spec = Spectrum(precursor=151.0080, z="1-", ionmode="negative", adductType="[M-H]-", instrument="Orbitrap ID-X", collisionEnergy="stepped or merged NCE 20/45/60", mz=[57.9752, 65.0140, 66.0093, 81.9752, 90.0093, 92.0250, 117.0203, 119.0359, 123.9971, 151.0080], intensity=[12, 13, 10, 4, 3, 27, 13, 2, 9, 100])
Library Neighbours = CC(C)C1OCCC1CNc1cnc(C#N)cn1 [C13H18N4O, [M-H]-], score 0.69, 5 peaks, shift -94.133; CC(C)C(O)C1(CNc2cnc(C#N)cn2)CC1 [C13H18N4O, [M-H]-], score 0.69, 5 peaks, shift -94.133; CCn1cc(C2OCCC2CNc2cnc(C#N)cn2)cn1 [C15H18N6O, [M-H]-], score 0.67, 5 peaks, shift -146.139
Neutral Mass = 152.0157
Formula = C5H4N4S
Fragments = 117.0203 C5HN4-
Class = Imidazopyrimidines / Purines and purine derivatives
Smiles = Sc1ncnc2nc[nH]c12
Name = mercaptopurine
